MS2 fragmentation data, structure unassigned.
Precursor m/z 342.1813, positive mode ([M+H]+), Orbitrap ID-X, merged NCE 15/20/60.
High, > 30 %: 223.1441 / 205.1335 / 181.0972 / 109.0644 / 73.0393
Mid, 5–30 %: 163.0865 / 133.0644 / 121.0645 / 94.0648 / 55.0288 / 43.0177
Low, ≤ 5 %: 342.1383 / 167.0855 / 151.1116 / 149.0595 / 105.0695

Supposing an [M+H]+ ion, M works out to 342.1813 - 1.0073 = 341.1740 Da.
Within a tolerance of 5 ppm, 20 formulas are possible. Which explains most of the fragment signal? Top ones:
C19H23N3O3 +0.2 ppm, 100%
C16H24FN3O4 -3.1 ppm, 99%
C12H20FN9O2 +4.8 ppm, 100%
Result: C19H23N3O3 (+0.2 ppm, RDBE 10). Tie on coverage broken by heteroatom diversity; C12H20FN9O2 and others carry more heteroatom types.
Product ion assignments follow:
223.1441 C12H19N2O2+, loss of C7H5NO
205.1335 C12H17N2O+, loss of C7H7NO2
181.0972 C9H13N2O2+, loss of C10H11NO
109.0644 C7H9O+, loss of C12H15N3O2
73.0393 C2H5N2O+, loss of C17H19NO2
Cleaved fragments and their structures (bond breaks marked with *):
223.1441 *NNC(=O)COc1cc(C)ccc1C(C)C
181.0972 *NNC(=O)COc1cc(C)ccc1*
109.0644 *Oc1cc(C)ccc1*
73.0393 *CC(=O)NN*
On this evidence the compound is 2-[(2-isopropyl-5-methylphenoxy)acetyl]-N-phenylhydrazinecarboxamide (C19H23N3O3), SMILES Cc1ccc(C(C)C)c(OCC(=O)NNC(=O)Nc2ccccc2)c1.
